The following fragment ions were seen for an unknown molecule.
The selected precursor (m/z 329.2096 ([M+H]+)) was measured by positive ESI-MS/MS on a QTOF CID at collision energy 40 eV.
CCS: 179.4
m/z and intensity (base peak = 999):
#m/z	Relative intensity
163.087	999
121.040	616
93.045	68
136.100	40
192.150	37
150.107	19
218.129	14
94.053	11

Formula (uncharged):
C17H24N6O
SMILES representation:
CC(C)Nc1ccc(C(=O)N2CCC(Cn3ccnn3)CC2)cn1
